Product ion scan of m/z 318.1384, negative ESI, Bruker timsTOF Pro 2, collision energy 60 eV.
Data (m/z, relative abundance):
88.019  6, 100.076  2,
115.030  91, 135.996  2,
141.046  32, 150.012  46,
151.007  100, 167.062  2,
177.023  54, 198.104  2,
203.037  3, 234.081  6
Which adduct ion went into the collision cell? [M-H]-
Give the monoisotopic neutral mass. 319.1451
Precursor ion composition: C17H21ClN3O-
Peak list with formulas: 177.023 C9H6ClN2-, 151.007 C7H4ClN2-, 115.030 C7H3N2-
Assignment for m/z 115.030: C7H3N2-
Best-fit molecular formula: C17H22ClN3O
What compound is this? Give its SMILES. CC(C)CC(=O)N1CCC(Nc2ccc(C#N)c(Cl)c2)CC1
